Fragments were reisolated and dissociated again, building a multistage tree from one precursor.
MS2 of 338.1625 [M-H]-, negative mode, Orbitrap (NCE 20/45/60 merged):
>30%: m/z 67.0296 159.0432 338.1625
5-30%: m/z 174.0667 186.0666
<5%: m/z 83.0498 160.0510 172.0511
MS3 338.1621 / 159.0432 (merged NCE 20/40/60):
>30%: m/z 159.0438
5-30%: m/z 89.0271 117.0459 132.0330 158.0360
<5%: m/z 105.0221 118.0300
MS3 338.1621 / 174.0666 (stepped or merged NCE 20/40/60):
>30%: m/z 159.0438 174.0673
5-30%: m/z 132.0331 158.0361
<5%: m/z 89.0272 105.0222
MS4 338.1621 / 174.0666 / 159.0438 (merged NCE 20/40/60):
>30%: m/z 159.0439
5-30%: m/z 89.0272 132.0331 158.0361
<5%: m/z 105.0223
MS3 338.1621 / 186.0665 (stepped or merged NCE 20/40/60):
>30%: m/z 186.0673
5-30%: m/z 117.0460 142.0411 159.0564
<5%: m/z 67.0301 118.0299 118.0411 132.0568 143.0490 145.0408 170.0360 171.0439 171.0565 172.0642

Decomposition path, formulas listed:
C18H20N5O2-, minus C10H15N2O gives C8H5N3O-
C18H20N5O2-, minus C9H12N2O gives C9H8N3O-, minus CH3 gives C8H5N3O-
C18H20N5O2-, minus C8H12N2O gives C10H8N3O-
Formula	C18H21N5O2
Smiles	COc1cccc2c(NC3CC(Cn4ccnc4)CC3O)ncnc12
